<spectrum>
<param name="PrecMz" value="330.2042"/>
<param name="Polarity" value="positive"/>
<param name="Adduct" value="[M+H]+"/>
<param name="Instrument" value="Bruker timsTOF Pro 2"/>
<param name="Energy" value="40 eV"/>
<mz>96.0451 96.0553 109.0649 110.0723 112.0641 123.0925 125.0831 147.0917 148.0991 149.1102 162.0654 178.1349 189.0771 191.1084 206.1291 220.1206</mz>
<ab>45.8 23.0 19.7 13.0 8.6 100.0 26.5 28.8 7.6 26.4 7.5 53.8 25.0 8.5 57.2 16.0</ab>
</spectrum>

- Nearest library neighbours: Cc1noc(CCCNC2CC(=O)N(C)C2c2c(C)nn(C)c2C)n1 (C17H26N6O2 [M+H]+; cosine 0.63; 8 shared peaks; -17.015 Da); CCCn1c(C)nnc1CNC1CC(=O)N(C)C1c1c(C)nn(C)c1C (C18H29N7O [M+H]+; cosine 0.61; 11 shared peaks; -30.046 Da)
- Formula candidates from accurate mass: C18H26F3NO (+0.8 ppm), C16H23N7O (+1.6 ppm), C20H27NO3 (-6.6 ppm); 23 CHNOPSFCl formulas within 10 ppm
- What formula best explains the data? C16H23N7O
- Identify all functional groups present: lactam, secondary amine, pyrazole, pyrimidine
- Compound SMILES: Cc1nn(C)c(C)c1C1C(NCc2nccc(N)n2)CC(=O)N1C
- Which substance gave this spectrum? (4R,5S)-4-{[(4-aminopyrimidin-2-yl)methyl]amino}-1-methyl-5-(1,3,5-trimethyl-1H-pyrazol-4-yl)pyrrolidin-2-one
